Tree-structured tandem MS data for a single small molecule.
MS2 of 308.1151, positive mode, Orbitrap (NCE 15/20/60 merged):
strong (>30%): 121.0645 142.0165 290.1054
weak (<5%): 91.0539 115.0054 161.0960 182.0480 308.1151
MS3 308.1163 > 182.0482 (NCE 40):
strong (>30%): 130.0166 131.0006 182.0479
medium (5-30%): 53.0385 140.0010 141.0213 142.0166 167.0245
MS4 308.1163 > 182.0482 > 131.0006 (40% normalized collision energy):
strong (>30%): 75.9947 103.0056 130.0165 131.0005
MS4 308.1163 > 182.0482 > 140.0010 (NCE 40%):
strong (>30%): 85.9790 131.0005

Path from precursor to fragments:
C15H19ClN3O2+ -(C7H10O2)-> C8H9ClN3+ -(C3H6)-> C5H3ClN3+
- In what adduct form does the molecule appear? [M+H]+
- Which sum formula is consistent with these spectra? C15H18ClN3O2
- Please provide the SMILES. COc1ccc(CC(C)(O)CNc2ncc(Cl)cn2)cc1
